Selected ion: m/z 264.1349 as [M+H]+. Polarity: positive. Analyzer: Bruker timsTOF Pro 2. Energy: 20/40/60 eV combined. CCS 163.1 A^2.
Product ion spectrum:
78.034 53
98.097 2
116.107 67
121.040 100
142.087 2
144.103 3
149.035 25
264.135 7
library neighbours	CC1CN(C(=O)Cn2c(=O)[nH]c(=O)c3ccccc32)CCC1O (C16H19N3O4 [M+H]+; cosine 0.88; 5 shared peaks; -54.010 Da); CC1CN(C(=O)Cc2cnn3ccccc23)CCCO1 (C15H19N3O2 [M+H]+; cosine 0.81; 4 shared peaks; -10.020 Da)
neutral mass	263.1270
formula	C13H17N3O3
precursor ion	C13H18N3O3+
fragments	149.035 C7H5N2O2+, 144.103 C7H14NO2+, 121.040 C6H5N2O+, 116.107 C6H14NO+, 78.034 C5H4N+
smiles	CC1(C)CN(C(=O)C(=O)Nc2ccccn2)CCO1
